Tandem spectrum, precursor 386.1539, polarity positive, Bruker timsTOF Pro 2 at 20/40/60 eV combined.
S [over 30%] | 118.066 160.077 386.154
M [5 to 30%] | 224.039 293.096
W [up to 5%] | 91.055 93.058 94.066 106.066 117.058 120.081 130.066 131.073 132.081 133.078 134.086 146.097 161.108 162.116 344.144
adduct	[M+H]+
formula	C20H23N3O3S
groups	amide; aniline nitrogen; sulfonamide; benzene ring; pyrrolidine
smiles	CC(=O)N1CCc2ccc(S(=O)(=O)N3CCC(Nc4ccccc4)C3)cc21
